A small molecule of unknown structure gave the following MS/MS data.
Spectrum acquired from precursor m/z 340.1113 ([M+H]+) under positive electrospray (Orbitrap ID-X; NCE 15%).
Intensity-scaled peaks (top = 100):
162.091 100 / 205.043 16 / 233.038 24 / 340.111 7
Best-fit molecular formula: C18H17N3O2S. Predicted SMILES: c1(-c2nnc(SCCC(=O)Nc3ccccc3C)o2)ccccc1.
